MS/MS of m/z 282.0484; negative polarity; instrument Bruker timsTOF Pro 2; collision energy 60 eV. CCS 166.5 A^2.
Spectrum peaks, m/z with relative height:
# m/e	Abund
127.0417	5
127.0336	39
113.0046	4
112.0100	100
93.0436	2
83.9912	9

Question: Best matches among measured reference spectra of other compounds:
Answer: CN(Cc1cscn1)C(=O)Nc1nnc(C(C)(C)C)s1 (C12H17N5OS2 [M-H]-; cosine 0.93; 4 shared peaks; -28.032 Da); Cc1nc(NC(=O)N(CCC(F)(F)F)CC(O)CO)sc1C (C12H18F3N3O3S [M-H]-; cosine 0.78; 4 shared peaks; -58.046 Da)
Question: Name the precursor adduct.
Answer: [M-H]-
Question: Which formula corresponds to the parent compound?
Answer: C10H13N5OS2
Question: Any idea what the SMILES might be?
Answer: CCc1nnc(NC(=O)N(C)Cc2cscn2)s1
Question: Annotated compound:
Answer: 3-(5-ethyl-1,3,4-thiadiazol-2-yl)-1-methyl-1-[(1,3-thiazol-4-yl)methyl]urea
